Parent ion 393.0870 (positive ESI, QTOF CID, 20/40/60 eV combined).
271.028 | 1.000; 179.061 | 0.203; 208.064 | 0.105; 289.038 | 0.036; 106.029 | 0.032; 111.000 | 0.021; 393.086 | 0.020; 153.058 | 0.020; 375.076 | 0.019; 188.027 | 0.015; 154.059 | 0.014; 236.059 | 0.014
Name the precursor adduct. [M+H]+
Candidate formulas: C12H12F4N8OS (+1.6 ppm), C19H13ClN6O2 (+2.2 ppm), C9H20Cl2FN8O2P (-2.7 ppm), C14H15F3N4O4S (+7.9 ppm); 201 CHNOPSFCl formulas within 10 ppm
Give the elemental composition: C19H13ClN6O2
Main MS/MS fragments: 271.028 C14H8ClN2O2+, 179.061 C12H7N2+
Top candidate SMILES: Cc1n[nH]c(NC(=O)c2cc(-c3ccco3)n(-c3cccc(Cl)c3)n2)c1C#N
